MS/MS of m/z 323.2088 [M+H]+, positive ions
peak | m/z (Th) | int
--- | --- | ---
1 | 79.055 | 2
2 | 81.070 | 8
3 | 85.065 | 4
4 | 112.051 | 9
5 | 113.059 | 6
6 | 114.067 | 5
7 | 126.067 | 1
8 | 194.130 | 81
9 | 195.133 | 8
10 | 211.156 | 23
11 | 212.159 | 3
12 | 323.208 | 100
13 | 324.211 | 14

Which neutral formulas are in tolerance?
C16H26N4O3 (+3.2 ppm), C11H27ClN8O (+5.9 ppm), C10H27N8O2P (+6.4 ppm), C11H24F2N8O (-8.0 ppm), C16H29ClF2N2 (+8.7 ppm); 17 CHNOPSFCl formulas within 10 ppm
Give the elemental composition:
C16H26N4O3
Assign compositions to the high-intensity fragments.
211.156 C10H19N4O+, 194.130 C10H16N3O+, 114.067 C4H8N3O+, 113.059 C6H9O2+, 112.051 C4H6N3O+, 85.065 C5H9O+, 81.070 C6H9+
Groups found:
amide
Any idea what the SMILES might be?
C1(NC(=O)C2CCOCC2)CCCCC1Cc1n[nH]c(=O)n1C
State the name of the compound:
N-[(1R,2R)-2-[(4-methyl-5-oxo-4,5-dihydro-1H-1,2,4-triazol-3-yl)methyl]cyclohexyl]oxane-4-carboxamide
Instrument:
Bruker timsTOF Pro 2
Which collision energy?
20/40/60 eV combined
Collision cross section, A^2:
182.6
